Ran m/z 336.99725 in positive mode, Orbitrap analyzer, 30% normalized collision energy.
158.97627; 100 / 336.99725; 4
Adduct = [M+H]+
Candidate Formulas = C9H7F2N4O4PS (+1.8 ppm), C11H13O6PS2 (+2.6 ppm), C15H10Cl2N2OS (+2.6 ppm); 57 CHNOPSFCl formulas within 5 ppm
Formula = C15H10Cl2N2OS
Fragments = 158.97627 C7H5Cl2+
Smiles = c1ccc(-c2ccc(=O)n(Cc3ccc(Cl)c(Cl)c3)n2)s1
